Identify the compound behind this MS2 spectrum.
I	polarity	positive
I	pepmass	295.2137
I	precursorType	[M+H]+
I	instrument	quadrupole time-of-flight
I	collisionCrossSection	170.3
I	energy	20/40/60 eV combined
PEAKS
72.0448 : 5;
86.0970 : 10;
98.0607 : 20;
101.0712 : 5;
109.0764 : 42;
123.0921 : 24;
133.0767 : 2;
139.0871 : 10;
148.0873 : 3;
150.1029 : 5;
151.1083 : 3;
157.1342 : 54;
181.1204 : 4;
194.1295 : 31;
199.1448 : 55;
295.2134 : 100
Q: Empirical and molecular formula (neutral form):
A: C15H26N4O2
Q: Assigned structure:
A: CCC(C)NC(=O)CN1CCOCC1c1c(C)n[nH]c1C
Q: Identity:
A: N-(butan-2-yl)-2-[3-(3,5-dimethyl-1H-pyrazol-4-yl)morpholin-4-yl]acetamide
